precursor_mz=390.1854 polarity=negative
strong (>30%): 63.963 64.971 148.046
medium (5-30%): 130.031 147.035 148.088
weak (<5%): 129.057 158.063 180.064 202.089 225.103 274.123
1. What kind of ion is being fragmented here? [M-H]-
2. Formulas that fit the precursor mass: C20H29N3O3S (-0.7 ppm), C25H26FNO2 (-5.3 ppm), C13H23F2N9O3 (+8.9 ppm); 75 CHNOPSFCl formulas within 10 ppm
3. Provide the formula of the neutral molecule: C20H29N3O3S
4. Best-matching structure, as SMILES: CN1CCc2ccc(C(=O)N3CCCC(S(=O)(=O)NC4CCCC4)C3)cc21
5. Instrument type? Bruker timsTOF Pro 2
6. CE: 60 eV
7. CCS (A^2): 193.6
